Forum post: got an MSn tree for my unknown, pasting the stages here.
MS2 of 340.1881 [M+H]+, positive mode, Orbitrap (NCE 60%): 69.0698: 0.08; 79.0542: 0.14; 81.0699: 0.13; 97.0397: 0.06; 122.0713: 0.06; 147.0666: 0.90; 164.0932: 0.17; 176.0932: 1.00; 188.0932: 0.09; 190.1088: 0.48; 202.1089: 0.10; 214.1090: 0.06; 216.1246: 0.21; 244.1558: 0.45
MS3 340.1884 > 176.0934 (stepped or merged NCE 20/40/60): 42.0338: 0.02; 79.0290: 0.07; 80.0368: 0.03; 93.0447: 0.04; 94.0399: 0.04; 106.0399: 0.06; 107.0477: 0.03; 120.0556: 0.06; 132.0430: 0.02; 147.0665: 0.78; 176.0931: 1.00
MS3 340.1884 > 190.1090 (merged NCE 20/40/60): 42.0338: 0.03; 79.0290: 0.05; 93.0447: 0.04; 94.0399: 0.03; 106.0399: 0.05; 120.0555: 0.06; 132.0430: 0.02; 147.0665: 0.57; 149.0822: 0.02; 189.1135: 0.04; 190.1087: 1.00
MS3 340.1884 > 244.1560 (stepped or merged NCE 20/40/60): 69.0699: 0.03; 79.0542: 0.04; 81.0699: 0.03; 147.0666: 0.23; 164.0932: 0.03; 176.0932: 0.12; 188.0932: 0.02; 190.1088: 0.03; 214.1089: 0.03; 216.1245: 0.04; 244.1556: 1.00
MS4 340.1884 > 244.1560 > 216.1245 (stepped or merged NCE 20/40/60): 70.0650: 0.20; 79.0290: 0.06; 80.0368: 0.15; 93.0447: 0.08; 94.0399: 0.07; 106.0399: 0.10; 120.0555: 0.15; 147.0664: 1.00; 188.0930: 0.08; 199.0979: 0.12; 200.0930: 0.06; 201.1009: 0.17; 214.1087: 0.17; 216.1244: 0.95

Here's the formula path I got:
C17H22N7O+ -(C9H12N2O)-> C8H10N5+
C17H22N7O+ -(C8H10N2O)-> C9H12N5+
C17H22N7O+ -(C4H4N2O)-> C13H18N5+ -(C2H4)-> C11H14N5+
formula	C17H21N7O
smiles	Cc1nc(N2CCC(Cn3cnccc3=O)CC2)c2cnn(C)c2n1
